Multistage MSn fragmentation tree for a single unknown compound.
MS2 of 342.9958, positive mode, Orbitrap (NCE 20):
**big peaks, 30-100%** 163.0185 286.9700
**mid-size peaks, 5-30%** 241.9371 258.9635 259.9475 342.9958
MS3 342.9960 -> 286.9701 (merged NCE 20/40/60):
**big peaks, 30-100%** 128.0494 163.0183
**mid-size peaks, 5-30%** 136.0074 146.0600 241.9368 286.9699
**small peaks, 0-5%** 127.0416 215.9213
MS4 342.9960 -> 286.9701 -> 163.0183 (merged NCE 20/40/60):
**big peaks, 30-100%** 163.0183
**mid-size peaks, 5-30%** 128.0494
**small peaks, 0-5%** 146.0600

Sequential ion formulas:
C12H13BrClN4O+ -(C3H4O)-> C9H9BrClN4+
Adduct: [M+H]+
Formula: C12H12BrClN4O
Smiles: CCC(=O)NCc1cn(-c2ccc(Br)cc2Cl)nn1
